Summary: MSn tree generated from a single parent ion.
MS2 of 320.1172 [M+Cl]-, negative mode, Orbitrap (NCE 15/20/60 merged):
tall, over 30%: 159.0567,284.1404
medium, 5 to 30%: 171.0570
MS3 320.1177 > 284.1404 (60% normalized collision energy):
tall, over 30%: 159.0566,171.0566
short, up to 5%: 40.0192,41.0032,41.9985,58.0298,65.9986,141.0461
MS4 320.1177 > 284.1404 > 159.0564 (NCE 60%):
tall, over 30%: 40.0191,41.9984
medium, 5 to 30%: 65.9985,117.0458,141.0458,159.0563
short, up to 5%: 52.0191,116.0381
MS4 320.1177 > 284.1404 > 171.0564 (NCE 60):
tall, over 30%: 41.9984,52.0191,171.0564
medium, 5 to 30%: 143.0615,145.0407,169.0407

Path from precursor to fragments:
C16H19ClN3O2- -(ClH)-> C16H18N3O2- -(C7H11NO)-> C9H7N2O-
C16H19ClN3O2- -(ClH)-> C16H18N3O2- -(C6H11NO)-> C10H7N2O-
- What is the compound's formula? C16H19N3O2
- What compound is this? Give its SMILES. CC1CC1NC(=O)CCCc1nc2ccccc2c(=O)[nH]1
